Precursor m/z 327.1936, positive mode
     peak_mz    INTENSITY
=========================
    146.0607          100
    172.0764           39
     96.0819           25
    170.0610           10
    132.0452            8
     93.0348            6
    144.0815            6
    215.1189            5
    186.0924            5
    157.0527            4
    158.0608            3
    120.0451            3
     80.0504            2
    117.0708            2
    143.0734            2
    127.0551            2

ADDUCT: [M+H]+
FORMULA: C17H22N6O
NAME: 2-{1-[(1-propyl-1H-1,2,3,4-tetrazol-5-yl)methyl]piperidin-3-yl}-1,3-benzoxazole
SMILES: CCCn1nnnc1CN1CCCC(c2nc3ccccc3o2)C1
INSTRUMENT: Bruker timsTOF Pro 2
COLLISION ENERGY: 60 eV
CCS: 176.3
